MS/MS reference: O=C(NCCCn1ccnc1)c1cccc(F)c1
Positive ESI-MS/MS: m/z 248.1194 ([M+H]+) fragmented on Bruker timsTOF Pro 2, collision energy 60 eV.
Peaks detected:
strong | 95.0296 [C6H4F+], 123.0253 [C7H4FO+]
medium | 74.0156, 75.0232 [C6H3+]
CCS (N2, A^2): 158.5
